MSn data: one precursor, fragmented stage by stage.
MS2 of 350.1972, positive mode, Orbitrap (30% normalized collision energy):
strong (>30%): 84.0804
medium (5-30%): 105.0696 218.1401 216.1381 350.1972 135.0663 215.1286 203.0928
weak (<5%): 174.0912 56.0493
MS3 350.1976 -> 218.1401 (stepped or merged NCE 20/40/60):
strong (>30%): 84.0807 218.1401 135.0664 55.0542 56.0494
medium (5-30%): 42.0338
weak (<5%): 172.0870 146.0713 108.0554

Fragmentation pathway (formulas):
C20H24N5O+ -(C9H8O)-> C11H16N5+
Precursor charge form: [M+H]+
Determine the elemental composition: C20H23N5O
Proposed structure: c1ccc(NC2CCN(C(=O)C(C)c3ccccc3)CC2)c2ncnn12
Compound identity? 2-PHENYL-1-[4-({[1,2,4]TRIAZOLO[1,5-A]PYRIDIN-8-YL}AMINO)PIPERIDIN-1-YL]PROPAN-1-ONE
